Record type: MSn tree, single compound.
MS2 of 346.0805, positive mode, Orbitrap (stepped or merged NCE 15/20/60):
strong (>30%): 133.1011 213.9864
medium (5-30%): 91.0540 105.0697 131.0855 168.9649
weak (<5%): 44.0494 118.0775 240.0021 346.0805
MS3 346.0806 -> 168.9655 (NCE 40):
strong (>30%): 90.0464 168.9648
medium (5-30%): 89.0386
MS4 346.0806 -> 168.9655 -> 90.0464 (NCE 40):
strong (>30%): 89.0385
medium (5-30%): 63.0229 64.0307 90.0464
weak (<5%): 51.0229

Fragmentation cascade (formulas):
C18H21BrNO+ -(C11H15NO)-> C7H6Br+ -(Br)-> C7H6+
ADDUCT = [M+H]+
FORMULA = C18H20BrNO
SMILES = Cc1ccc(C)c(C(C)NC(=O)Cc2ccc(Br)cc2)c1
